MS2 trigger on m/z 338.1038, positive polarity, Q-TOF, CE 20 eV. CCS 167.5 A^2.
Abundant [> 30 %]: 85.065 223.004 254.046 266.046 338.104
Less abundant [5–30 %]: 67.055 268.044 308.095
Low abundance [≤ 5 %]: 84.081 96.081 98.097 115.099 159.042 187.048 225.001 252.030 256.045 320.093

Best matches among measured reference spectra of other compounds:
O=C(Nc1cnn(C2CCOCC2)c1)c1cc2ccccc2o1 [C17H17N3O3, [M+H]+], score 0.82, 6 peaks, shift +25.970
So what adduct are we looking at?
[M+H]+
Which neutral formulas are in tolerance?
C14H18F3NO3S (+1.7 ppm), C9H14ClF2N9O (-3.8 ppm), C10H21ClFNO8 (+7.6 ppm); 78 CHNOPSFCl formulas within 10 ppm
What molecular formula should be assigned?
C14H18F3NO3S
Write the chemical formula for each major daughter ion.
320.093 C14H17F3NO2S+, 308.095 C13H17F3NO2S+, 268.044 C12H11FNO3S+, 266.046 C10H11F3NO2S+, 254.046 C9H11F3NO2S+, 223.004 C8H6F3O2S+, 85.065 C5H9O+, 67.055 C5H7+
What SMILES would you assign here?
FC(F)(F)Cc1ccc(S(=O)(=O)N(C)CC2CCOC2)cc1
